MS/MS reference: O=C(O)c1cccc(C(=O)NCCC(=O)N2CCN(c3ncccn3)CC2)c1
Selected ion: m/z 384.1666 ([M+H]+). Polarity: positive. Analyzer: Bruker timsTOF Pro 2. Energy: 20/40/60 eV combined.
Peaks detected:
strong (>30%): 122.0720 [C6H8N3+] 149.0241 [C8H5O3+] 165.1140 [C8H13N4+]
medium (5-30%): 121.0291 [C7H5O2+] 148.0875 [C8H10N3+] 178.0505 [C9H8NO3+] 219.1251 [C11H15N4O+] 220.0611 384.1671 [C19H22N5O4+]
weak (<5%): 166.0505 [C8H8NO3+]
